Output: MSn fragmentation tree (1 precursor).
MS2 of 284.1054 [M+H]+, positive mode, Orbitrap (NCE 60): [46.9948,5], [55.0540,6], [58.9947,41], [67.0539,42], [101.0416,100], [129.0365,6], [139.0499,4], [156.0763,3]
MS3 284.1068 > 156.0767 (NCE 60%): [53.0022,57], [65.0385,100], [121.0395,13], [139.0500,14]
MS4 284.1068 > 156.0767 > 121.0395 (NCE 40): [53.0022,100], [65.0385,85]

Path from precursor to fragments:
C12H18N3O3S+ -(C6H8OS)-> C6H10N3O2+ -(H5NO)-> C6H5N2O+
Question: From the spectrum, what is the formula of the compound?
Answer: C12H17N3O3S
Question: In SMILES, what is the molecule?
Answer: O=C(O)c1cc(CCNC(=O)C2CCSCC2)[nH]n1
